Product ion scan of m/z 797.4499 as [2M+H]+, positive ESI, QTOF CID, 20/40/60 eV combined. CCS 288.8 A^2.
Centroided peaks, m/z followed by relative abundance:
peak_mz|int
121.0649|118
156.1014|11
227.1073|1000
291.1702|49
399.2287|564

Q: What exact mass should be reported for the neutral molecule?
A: 398.2206
Q: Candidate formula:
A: C23H30N2O4
Q: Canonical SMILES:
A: COc1ccc(C(NC(=O)N2CC(C)C(C)(CO)C2)c2ccccc2OC)cc1
